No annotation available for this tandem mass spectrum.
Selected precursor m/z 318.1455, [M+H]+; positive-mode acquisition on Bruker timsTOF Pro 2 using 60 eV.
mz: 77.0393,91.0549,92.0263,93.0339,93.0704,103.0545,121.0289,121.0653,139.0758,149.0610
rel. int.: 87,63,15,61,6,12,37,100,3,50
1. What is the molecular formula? C16H19N3O4
2. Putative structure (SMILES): CCOc1cccc(C(=O)N2CCOCC2c2nnc(C)o2)c1
